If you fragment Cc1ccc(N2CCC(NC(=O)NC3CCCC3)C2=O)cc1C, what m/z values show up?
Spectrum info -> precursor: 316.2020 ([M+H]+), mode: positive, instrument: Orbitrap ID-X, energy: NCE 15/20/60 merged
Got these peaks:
132.0805:2[C9H10N+] 134.0961:75[C9H12N+] 146.0598:3[C9H8NO+] 160.1119:3[C11H14N+] 188.1069:8[C12H14NO+] 205.1335:100[C12H17N2O+]
